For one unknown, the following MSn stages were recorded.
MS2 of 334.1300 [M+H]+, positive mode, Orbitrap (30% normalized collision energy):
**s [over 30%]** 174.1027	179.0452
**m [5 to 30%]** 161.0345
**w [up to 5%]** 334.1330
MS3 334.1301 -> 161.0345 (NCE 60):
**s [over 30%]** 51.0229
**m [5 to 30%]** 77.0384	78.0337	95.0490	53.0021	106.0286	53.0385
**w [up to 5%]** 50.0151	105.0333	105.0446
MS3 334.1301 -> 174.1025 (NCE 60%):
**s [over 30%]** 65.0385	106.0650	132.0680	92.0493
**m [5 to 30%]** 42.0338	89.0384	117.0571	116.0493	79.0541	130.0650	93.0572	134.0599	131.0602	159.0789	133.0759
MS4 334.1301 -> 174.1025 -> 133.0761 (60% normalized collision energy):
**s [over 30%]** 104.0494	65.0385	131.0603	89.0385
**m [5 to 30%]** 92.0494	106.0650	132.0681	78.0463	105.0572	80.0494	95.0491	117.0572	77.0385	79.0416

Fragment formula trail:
C18H16N5O2+ -(C10H11N3)-> C8H5N2O2+
C18H16N5O2+ -(C8H4N2O2)-> C10H12N3+ -(C2H3N)-> C8H9N2+
FORMULA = C18H15N5O2
SMILES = Cc1ccn(-c2cccc(NC(=O)c3cc(-c4ccoc4)n[nH]3)c2)n1
